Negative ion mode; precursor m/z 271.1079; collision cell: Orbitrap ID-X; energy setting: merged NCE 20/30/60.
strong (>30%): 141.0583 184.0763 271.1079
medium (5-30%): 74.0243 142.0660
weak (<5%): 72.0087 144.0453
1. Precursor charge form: [M-H]-
2. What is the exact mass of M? 272.1161
3. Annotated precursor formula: C15H15N2O3-
4. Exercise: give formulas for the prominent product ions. 184.0763 C12H10NO-, 142.0660 C10H8N-, 141.0583 C10H7N-, 74.0243 C2H4NO2-
5. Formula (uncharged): C15H16N2O3
6. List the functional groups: carboxylic acid, ketone, primary amine, aniline nitrogen, benzene ring
7. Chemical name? L-ANAP
8. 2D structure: CC(=O)c1ccc2cc(NCC(N)C(=O)O)ccc2c1
